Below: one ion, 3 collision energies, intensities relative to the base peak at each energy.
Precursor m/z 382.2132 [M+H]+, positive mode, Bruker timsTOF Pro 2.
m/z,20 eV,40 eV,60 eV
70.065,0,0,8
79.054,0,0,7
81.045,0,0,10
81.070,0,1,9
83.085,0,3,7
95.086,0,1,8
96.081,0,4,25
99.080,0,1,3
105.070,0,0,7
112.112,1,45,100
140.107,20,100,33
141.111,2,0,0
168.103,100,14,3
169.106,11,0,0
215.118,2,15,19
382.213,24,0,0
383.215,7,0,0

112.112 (C7H14N+) becomes the base peak at high energy, while 168.103 (C9H14NO2+) holds that role at low energy.
{"fragments": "215.118 C13H15N2O+; 168.103 C9H14NO2+; 140.107 C8H14NO+; 112.112 C7H14N+; 96.081 C6H10N+; 81.045 C4H5N2+", "formula": "C22H27N3O3", "smiles": "Cc1cccc(Oc2ncccc2NC(=O)CN2CCCCCCC2=O)c1C"}
